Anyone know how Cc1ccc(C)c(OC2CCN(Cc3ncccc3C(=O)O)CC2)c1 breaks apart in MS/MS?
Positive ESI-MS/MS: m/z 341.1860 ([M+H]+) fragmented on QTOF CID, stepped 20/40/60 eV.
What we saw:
strong (>30%): 341.187 [C20H25N2O3+]
medium (5-30%): 136.040 [C7H6NO2+] 219.113 [C12H15N2O2+] 84.081 [C5H10N+] 93.058 [C6H7N+] 163.051 [C8H7N2O2+] 165.066 [C8H9N2O2+] 108.045 [C6H6NO+] 147.056 [C8H7N2O+] 175.121
weak (<5%): 80.050 [C5H6N+] 92.050 [C6H6N+] 96.081 [C6H10N+] 82.065 [C5H8N+] 218.154 [C14H20NO+] 121.076 [C7H9N2+] 83.073 [C5H9N+] 68.050 [C4H6N+] 130.066 [C9H8N+] 120.045 [C7H6NO+]
Ion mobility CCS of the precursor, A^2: 187.4
